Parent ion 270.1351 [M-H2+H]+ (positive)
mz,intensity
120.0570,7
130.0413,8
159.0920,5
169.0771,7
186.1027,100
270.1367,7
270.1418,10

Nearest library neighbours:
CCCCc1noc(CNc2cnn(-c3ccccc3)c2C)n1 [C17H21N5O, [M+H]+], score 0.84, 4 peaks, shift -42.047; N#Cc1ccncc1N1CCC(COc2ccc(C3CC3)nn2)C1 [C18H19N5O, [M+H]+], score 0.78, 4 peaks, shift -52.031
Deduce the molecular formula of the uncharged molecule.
C14H17N5O
Notes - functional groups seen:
nitrile; urea; pyridine; piperidine
Compound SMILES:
C1CN(C2CCCN(c3cnccc3C#N)C2)C(=O)N1
Annotated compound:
3-[3-(2-oxoimidazolidin-1-yl)piperidin-1-yl]pyridine-4-carbonitrile
Instrument:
Bruker timsTOF Pro 2
Which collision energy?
20 eV
CCS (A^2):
158.1
